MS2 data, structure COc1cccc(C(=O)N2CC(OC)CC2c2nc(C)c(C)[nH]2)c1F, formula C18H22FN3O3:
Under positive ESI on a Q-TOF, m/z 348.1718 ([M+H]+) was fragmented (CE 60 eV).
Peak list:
high, above 30% of base peak: m/z 147.092 [C9H11N2+], 153.035 [C8H6FO2+]
mid, 5-30%: m/z 77.038 [C6H5+], 95.029 [C6H4F+], 110.017, 123.092 [C7H11N2+], 125.040 [C7H6FO+], 131.061 [C8H7N2+], 132.068 [C8H8N2+], 146.084 [C9H10N2+]
low, below 5%: m/z 70.065 [C4H8N+], 75.023 [C6H3+], 78.034 [C5H4N+], 97.045 [C6H6F+], 145.076 [C9H9N2+], 151.087 [C8H11N2O+]
